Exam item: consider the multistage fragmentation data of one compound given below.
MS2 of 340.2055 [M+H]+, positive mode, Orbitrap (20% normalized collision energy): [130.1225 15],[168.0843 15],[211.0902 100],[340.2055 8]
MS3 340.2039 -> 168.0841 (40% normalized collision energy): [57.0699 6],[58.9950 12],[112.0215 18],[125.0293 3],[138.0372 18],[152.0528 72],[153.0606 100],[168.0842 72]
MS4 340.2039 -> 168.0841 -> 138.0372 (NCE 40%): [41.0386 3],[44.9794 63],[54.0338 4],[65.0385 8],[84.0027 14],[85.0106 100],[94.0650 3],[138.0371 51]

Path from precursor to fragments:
C17H30N3O2S+ -(C8H16N2O2)-> C9H14NS+ -(C2H6)-> C7H8NS+
{"formula": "C17H29N3O2S", "smiles": "CC(NC(=O)N(C)CC1CCOCC1)c1nc(C(C)(C)C)cs1"}
